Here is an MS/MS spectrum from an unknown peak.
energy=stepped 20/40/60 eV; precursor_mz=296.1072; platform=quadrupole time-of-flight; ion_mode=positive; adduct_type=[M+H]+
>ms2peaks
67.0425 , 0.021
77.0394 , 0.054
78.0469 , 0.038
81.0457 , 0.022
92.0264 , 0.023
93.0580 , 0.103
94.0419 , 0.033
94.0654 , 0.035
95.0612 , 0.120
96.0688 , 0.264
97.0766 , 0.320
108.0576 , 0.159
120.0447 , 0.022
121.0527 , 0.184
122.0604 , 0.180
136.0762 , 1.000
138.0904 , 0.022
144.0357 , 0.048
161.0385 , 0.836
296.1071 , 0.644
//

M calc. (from [M+H]+): 296.1072 - 1.0073 = 295.0999 Da
Formula: C13H17N3O3S, +2.9 ppm, RDBE 7 (one of 34 candidates at 10 ppm).
Assign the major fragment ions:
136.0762 C8H10NO+, loss of C5H8N2O2S
122.0604 C7H8NO+, loss of C6H10N2O2S
121.0527 C7H7NO+, loss of C6H11N2O2S
97.0766 C5H9N2+, loss of C8H9NO3S
96.0688 C5H8N2+, loss of C8H10NO3S
95.0612 C5H7N2+, loss of C8H11NO3S
93.0580 C6H7N+, loss of C7H11N2O3S
78.0469 C6H6+, loss of C7H12N3O3S
77.0394 C6H5+, loss of C7H13N3O3S; phenyl
Fragment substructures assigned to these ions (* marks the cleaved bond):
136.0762 *N(C)c1ccc(OC)cc1
97.0766 *c1c(C)n[nH]c1C
96.0688 *c1c(C)n[nH]c1C
95.0612 *c1c(C)n[nH]c1C
Our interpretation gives N-(4-methoxyphenyl)-N,3,5-trimethyl-1H-pyrazole-4-sulfonamide (C13H17N3O3S): n1[nH]c(C)c(S(=O)(=O)N(C)c2ccc(OC)cc2)c1C
